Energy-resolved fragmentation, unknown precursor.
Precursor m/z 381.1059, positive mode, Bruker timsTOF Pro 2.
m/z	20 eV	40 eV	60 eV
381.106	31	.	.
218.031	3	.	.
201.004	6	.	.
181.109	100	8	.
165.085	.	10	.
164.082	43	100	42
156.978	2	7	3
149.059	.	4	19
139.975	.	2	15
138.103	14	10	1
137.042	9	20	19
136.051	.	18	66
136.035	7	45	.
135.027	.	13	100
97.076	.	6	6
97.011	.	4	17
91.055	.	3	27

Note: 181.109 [C8H13N4O+] is the top peak at low CE, replaced by 135.027 [C8H7S+] once the energy is high.
ADDUCT: [M+H]+
FRAGMENTS: 181.109 C8H13N4O+; 164.082 C8H10N3O+; 139.975 C6H4S2+; 138.103 C7H12N3+; 136.051 C6H6N3O+; 136.035 C8H8S+; 135.027 C8H7S+; 97.011 C5H5S+
FORMULA: C16H20N4O3S2
SMILES: CC1CC(NC(=O)Nc2cn(C)nc2C2CC2)c2ccsc2S1(=O)=O
